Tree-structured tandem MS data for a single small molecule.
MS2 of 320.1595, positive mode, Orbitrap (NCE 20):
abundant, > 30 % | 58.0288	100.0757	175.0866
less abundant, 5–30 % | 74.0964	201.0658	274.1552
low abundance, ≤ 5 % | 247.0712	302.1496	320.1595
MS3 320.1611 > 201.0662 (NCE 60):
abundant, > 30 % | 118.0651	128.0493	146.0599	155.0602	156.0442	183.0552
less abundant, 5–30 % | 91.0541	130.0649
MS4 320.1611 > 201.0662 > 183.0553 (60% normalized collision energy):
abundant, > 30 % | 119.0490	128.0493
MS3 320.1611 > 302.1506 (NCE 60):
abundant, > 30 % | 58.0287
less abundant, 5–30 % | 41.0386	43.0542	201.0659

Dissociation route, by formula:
C16H22N3O4+ -(C5H13NO2)-> C11H9N2O2+ -(H2O)-> C11H7N2O+
C16H22N3O4+ -(H2O)-> C16H20N3O3+
adduct	[M+H]+
formula	C16H21N3O4
smiles	CC(C)N(C)C(=O)NC(Cc1c[nH]c2ccc(O)cc12)C(=O)O
